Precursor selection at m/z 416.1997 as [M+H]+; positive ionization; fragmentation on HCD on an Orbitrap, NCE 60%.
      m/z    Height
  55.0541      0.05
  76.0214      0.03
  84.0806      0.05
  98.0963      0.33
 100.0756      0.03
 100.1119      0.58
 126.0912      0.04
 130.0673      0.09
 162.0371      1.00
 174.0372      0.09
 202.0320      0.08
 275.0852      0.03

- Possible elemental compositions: C22H29N3O3S (-1.3 ppm), C16H32Cl2FN5O2 (+1.7 ppm), C15H26FN9O2S (+2.4 ppm), C17H32F2NO6P (-2.7 ppm); 50 CHNOPSFCl formulas within 5 ppm
- Top-ranked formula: C22H29N3O3S
- Identify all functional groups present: amide; thioether; benzene ring; indole; morpholine
- Resolved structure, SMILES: O=C(CSc1cn(CC(=O)N2CCOCC2)c2ccccc12)N1CCCCCC1
